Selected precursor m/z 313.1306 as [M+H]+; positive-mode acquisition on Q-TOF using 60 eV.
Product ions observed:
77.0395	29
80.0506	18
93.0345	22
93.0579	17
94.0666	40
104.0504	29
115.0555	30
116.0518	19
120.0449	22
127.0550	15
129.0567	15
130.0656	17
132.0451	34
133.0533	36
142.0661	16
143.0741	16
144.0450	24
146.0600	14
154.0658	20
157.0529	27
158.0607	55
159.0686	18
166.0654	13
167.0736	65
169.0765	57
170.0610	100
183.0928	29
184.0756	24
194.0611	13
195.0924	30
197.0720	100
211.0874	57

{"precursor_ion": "C16H17N4O3+", "diagnostic_ions": "77.0395 = phenyl", "formula": "C16H16N4O3", "rdbe": "11", "smiles": "CCn1nnc(C)c1C=C(CC(=O)O)c1nc2ccccc2o1"}
